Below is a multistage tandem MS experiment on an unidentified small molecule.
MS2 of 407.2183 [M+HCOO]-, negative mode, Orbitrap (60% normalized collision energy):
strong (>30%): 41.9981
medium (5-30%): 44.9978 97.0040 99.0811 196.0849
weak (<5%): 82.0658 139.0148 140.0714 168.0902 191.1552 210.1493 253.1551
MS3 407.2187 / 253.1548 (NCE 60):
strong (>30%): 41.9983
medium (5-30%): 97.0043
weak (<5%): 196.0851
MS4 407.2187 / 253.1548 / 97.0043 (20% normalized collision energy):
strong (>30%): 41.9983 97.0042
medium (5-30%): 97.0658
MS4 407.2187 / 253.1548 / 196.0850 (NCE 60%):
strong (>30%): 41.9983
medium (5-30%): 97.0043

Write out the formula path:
C21H31N2O6-, minus C8H10O3 gives C13H21N2O3-, minus C4H9 gives C9H12N2O3-
Question: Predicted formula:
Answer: C20H30N2O4
Question: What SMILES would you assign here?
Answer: CCC(C)C(NC(=O)OCc1ccccc1)C(=O)NC(C=O)CC(C)C
Question: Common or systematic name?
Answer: Z-Ile-Leu-aldehyde
